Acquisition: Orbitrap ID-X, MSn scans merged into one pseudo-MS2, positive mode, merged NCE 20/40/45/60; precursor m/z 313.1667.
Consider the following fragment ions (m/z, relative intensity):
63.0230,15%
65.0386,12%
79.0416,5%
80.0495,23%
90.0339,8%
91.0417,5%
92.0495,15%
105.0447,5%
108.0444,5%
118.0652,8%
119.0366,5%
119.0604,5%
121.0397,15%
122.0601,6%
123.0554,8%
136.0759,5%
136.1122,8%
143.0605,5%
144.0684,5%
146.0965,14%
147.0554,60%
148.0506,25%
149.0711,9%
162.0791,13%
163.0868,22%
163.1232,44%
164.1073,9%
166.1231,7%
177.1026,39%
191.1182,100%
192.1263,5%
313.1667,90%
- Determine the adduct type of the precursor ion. [M+H]+
- Molecular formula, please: C17H20N4O2
- Present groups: amide, phenol, aniline nitrogen, benzene ring, pyridine
- Canonical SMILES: CCN(CC)c1ccc(C=NNC(=O)c2ccncc2)c(O)c1
